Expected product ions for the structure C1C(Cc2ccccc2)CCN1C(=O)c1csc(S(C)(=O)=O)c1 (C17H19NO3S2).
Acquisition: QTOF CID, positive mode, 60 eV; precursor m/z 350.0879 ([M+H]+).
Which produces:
188.9685 100; 109.9829 34; 91.0552 28; 81.9880 13; 115.0549 8; 117.0707 8; 128.0630 4; 97.9830 3
Ion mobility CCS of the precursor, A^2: 180.7
